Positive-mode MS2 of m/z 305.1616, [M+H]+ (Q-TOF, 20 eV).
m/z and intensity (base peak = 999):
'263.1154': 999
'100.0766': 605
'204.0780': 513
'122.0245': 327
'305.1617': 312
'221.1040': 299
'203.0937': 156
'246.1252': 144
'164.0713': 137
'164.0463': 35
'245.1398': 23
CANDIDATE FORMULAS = C15H20N4O3 (+2.6 ppm), C9H21N8O2P (+6.0 ppm), C15H23ClF2N2 (+8.4 ppm); 20 CHNOPSFCl formulas within 10 ppm
FORMULA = C15H20N4O3
FRAGMENTS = 263.1154 C12H15N4O3+; 246.1252 C13H16N3O2+; 221.1040 C10H13N4O2+; 204.0780 C10H10N3O2+; 203.0937 C10H11N4O+; 164.0463 C7H6N3O2+; 100.0766 C5H10NO+
RDBE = 8
SMILES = CC(=O)NC(C)(C)c1noc(-c2cccnc2OC(C)C)n1
NAME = N-(2-{5-[2-(propan-2-yloxy)pyridin-3-yl]-1,2,4-oxadiazol-3-yl}propan-2-yl)acetamide
